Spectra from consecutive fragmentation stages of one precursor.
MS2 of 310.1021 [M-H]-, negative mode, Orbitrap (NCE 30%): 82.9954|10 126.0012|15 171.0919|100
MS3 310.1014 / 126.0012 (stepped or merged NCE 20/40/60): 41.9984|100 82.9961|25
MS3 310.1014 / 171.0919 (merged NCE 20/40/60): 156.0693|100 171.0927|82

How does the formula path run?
C17H16N3OS-, minus C12H12N2 gives C5H4NOS-
C17H16N3OS-, minus C6H5NOS gives C11H11N2-
Which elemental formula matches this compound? C17H17N3OS
Annotation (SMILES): C(Cc1ccc(-c2ccnn2C)cc1)NC(=O)c1ccsc1
Common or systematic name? N-{2-[4-(1-methyl-1H-pyrazol-5-yl)phenyl]ethyl}thiophene-3-carboxamide
